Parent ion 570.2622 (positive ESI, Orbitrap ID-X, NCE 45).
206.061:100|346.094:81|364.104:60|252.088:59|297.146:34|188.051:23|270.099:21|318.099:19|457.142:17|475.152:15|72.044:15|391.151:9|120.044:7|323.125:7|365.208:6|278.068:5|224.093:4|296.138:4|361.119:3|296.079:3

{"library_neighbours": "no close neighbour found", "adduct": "[M+H]+", "formula": "C31H32FN7O3", "precursor_ion": "C31H33FN7O3+", "fragments": "475.152 C27H19N6O3+, 457.142 C24H18FN6O3+, 391.151 C20H19N6O3+, 318.099 C17H12N5O2+, 297.146 C15H17N6O+, 206.061 C11H9FNO2+, 188.051 C11H7FNO+, 72.044 C3H6NO+", "groups": "amide, aniline nitrogen, benzene ring, pyrimidine, aryl fluoride", "smiles": "CN(C)C(=O)c1cc2cnc(Nc3ccc(NC(=O)C4(C(=O)Nc5ccc(F)cc5)CC4)cc3)nc2n1C1CCCC1", "name": "CDK9-IN-8"}
